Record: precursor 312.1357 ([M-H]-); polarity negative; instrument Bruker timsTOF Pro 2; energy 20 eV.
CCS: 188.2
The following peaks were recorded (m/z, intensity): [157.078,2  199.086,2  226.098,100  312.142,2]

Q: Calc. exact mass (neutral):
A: 313.1426
Q: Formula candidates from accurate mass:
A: C17H19N3O3 (+1.1 ppm), C14H26ClF2NS (-4.1 ppm), C12H19F4N3O2 (+5.2 ppm), C10H24FN5OS2 (+7.5 ppm), C13H15N9O (+9.6 ppm); 35 CHNOPSFCl formulas within 10 ppm
Q: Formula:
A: C17H19N3O3
Q: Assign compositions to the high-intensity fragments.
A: 226.098 C13H12N3O-
Q: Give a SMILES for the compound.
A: CC(CN(C(=O)c1ccc(-n2cccn2)cc1)C1CC1)C(=O)O
